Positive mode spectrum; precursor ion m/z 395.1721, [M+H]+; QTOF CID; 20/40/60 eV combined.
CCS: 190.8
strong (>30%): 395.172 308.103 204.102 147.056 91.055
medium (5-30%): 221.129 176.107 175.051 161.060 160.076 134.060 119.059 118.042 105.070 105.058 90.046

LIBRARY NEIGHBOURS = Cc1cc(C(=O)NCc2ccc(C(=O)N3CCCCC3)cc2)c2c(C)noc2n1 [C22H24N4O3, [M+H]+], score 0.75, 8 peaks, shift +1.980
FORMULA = C21H22N4O4
PRECURSOR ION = C21H23N4O4+
FRAGMENTS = 308.103 C17H14N3O3+, 204.102 C12H14NO2+, 176.107 C11H14NO+, 147.056 C8H7N2O+, 91.055 C7H7+
NEUTRAL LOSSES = C4H9NO (morpholine) to 308.103
DIAGNOSTIC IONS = 91.055 = benzyl/tropylium
SMILES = n1(CC(=O)NCc2ccc(C(=O)N3CCOCC3)cc2)c(=O)[nH]c2ccccc21
